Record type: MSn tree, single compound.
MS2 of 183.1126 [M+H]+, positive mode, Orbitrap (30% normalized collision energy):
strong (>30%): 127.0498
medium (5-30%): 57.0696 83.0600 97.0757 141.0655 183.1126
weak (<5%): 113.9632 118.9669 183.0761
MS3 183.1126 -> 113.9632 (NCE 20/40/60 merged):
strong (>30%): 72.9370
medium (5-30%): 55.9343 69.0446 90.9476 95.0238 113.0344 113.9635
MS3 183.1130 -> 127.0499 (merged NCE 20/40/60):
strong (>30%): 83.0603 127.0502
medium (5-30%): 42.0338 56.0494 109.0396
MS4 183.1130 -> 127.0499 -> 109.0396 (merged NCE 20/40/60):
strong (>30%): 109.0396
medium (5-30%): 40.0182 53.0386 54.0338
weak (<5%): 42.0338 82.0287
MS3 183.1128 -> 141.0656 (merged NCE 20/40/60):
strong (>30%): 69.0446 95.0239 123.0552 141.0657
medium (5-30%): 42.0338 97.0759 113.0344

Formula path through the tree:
C9H15N2O2+ -(C4H8)-> C5H7N2O2+ -(H2O)-> C5H5N2O+
C9H15N2O2+ -(C3H6)-> C6H9N2O2+
FORMULA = C9H14N2O2
SMILES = Cc1nn(C(C)(C)C)cc1C(=O)O
